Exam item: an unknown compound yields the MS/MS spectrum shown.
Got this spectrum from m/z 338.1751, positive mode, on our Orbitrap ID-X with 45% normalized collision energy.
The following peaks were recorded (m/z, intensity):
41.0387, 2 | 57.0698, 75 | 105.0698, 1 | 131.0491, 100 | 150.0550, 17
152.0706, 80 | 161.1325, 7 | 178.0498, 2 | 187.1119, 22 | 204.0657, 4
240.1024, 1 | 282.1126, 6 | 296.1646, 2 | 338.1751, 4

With [M+H]+ as the ion type, we get M = 338.1751 - 1.0073 = 337.1678.
19 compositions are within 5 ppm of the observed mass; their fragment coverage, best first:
C21H23NO3 +0.1 ppm, 100%
C18H24FNO4 -3.3 ppm, 97%
C15H24N5O2P +3.1 ppm, 96%
C14H20FN7O2 +4.7 ppm, 96%
Of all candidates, C21H23NO3 explains the product ions best (+0.1 ppm, RDBE 11).
Interpretation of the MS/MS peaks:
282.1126 C17H16NO3+, loss of butene (C4H8)
187.1119 C13H15O+, loss of C8H9NO2
161.1325 C12H17+, loss of C9H7NO3
152.0706 C8H10NO2+, loss of C13H14O
150.0550 C8H8NO2+, loss of C13H16O
131.0491 C9H7O+, loss of C12H17NO2
57.0698 C4H9+, loss of C17H15NO3; butyl cation
Substructure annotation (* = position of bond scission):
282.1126 *c1ccc(C=CC(=O)Nc2ccc3c(c2)OCCO3)cc1
187.1119 *C(=O)C=Cc1ccc(C(C)(C)C)cc1
161.1325 *C=Cc1ccc(C(C)(C)C)cc1
152.0706 *Nc1ccc2c(c1)OCCO2
Structure: CC(C)(C)c1ccc(C=CC(=O)Nc2ccc3c(c2)OCCO3)cc1 (C21H23NO3).
Molecule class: Cinnamic acids and derivatives / Cinnamic acid amides
